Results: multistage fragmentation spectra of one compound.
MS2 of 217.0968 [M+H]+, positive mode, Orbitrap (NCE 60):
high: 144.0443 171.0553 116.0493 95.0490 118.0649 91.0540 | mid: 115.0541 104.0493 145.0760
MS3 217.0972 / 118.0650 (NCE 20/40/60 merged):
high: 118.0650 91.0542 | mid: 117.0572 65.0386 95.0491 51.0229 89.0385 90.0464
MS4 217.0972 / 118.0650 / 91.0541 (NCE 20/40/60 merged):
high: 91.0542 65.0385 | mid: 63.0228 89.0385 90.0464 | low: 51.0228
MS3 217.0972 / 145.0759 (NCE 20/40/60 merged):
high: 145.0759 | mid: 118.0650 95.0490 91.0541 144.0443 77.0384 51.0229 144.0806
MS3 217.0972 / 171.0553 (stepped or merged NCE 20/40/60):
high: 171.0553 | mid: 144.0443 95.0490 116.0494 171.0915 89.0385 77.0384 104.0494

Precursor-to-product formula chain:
C12H13N2O2+, minus C3H4O2 gives C9H9N2+
C12H13N2O2+, minus C2H6O gives C10H7N2O+
FORMULA	C12H12N2O2
SMILES	CCn1ncc(C(=O)O)c1-c1ccccc1
